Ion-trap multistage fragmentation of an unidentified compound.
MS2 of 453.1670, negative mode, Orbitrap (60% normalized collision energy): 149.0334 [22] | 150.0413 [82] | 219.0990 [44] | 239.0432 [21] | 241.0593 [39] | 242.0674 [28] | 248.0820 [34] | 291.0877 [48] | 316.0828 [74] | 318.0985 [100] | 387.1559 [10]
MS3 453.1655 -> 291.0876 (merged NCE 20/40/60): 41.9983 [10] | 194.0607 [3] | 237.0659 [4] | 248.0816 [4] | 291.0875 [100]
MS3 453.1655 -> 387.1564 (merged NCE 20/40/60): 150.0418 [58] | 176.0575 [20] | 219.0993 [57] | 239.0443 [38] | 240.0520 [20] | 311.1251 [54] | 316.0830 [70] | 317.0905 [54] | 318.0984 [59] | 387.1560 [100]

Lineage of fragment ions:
C25H21N6O3- -(C4H2O)-> C21H19N6O2-
Which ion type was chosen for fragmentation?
[M-H]-
Suggest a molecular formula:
C25H22N6O3
Report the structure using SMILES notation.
CC#CC(=O)N1CCC(n2c(=O)n(-c3ccc(Oc4ccccc4)cc3)c3c(N)ncnc32)C1
Name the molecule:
Tirabrutinib
